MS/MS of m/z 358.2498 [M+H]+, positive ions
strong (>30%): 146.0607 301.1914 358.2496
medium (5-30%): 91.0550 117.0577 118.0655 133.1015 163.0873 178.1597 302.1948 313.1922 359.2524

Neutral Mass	357.2416
Formula	C21H31N3O2
Neutral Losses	C2H7N (dimethylamine or ethylamine) to 313.1922
Smiles	CCN1CC2(CC(O)C(NC(=O)c3cccnc3C3CC3)C2)C1C(C)C
Name	2-cyclopropyl-N-[(6R,7R)-2-ethyl-7-hydroxy-1-(propan-2-yl)-2-azaspiro[3.4]octan-6-yl]pyridine-3-carboxamide
Instrument	Bruker timsTOF Pro 2
Collision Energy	20/40/60 eV combined
Ccs	194.1
